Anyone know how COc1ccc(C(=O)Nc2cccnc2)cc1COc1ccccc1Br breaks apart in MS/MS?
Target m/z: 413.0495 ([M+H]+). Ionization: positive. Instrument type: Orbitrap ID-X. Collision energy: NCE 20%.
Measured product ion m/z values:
above 30% of base peak	413.0497 [C20H18BrN2O3+], 241.0973 [C14H13N2O2+]
5-30%	259.1078 [C14H15N2O3+], 242.1051 [C14H14N2O2+]
